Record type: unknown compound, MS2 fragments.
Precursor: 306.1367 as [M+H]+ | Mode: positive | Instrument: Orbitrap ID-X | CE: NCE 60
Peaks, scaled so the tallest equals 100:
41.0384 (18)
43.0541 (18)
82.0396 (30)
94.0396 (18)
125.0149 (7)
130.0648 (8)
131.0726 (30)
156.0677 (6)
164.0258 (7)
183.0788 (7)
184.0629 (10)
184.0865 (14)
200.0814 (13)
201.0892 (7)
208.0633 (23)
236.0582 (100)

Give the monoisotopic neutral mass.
305.1295
Which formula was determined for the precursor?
C16H21ClN3O+
Fingerprint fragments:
125.0149 = chlorobenzyl
Provide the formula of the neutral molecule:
C16H20ClN3O
What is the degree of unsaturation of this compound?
8
Functional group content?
aniline nitrogen; benzene ring; aryl chloride
Q: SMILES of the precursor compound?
Cc1c(Cl)cccc1-n1ccnc(NCCC(C)C)c1=O
